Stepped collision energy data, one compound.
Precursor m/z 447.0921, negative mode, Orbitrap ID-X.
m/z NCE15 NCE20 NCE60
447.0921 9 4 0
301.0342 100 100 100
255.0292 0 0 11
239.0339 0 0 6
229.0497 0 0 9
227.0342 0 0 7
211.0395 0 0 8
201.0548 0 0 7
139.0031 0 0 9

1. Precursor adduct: [M-H]-
2. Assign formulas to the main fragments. 301.0342 C15H9O7-, 255.0292 C14H7O5-
3. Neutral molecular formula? C21H20O11
4. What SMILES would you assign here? CC1OC(Oc2cc(O)c3c(=O)c(O)c(-c4ccc(O)cc4)oc3c2O)C(O)C(O)C1O
5. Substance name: Rhodionin
